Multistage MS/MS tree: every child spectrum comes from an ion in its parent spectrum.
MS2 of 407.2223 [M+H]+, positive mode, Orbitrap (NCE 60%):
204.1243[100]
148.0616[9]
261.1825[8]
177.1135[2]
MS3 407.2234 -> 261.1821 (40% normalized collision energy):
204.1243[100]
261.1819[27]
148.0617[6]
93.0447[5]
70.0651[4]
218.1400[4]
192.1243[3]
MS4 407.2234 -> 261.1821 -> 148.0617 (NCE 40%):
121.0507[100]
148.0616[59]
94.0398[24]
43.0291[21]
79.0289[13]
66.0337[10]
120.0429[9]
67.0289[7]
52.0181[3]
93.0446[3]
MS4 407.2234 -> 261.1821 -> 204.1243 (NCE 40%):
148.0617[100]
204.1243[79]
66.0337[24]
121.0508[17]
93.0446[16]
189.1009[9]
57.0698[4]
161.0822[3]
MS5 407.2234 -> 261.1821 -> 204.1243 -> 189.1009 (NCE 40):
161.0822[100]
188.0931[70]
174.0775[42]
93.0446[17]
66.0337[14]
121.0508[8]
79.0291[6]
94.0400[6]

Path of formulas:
C19H31N6O2S+ -(C6H10O2S)-> C13H21N6+ -(C7H15N)-> C6H6N5+
C19H31N6O2S+ -(C6H10O2S)-> C13H21N6+ -(C3H7N)-> C10H14N5+ -(CH3)-> C9H11N5+
Identify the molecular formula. C19H30N6O2S. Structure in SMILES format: CN(C1CN(c2ccc3nnc(C(C)(C)C)n3n2)C1)S(=O)(=O)C1CCCCC1.
